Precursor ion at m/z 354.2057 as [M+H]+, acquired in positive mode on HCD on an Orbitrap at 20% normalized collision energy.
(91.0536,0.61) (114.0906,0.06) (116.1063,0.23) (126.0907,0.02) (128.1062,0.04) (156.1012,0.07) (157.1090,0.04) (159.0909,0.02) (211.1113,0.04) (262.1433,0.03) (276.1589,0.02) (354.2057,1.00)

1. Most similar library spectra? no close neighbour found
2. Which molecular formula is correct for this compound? C22H27NO3
3. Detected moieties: amide; benzene ring; piperidine
4. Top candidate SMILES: Cc1ccccc1OCC(=O)N1CCCC(COCc2ccccc2)C1
